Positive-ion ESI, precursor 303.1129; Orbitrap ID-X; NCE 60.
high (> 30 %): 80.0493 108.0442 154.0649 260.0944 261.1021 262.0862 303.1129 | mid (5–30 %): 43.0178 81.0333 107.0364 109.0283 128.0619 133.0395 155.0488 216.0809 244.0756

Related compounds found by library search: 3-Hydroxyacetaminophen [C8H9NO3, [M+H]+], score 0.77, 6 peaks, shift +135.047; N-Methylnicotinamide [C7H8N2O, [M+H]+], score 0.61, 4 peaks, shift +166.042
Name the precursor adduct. [M+H]+
Enter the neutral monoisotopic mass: 302.1055
Which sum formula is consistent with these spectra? C19H14N2O2
Any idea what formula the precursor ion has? C19H15N2O2+
Fragment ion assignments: 261.1021 C17H13N2O+; 260.0944 C17H12N2O+; 244.0756 C17H10NO+; 216.0809 C16H10N+; 128.0619 C10H8+
What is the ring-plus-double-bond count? 14
Structure, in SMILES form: CC(=O)Nc1ccc2oc(-c3cccc4ccccc34)nc2c1
